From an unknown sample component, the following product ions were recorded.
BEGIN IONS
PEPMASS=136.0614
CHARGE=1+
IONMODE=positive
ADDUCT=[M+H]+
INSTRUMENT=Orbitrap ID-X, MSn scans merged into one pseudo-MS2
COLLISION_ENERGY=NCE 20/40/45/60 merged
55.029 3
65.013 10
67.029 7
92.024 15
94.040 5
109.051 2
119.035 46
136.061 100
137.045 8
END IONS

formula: C5H5N5
class: Organoheterocyclic compounds > Imidazopyrimidines > Purines and purine derivatives
smiles: Nc1ncnc2nc[nH]c12
name: adenine
reported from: Homo sapiens, Escherichia coli, Caenorhabditis elegans, Angelica sinensis and 3 more
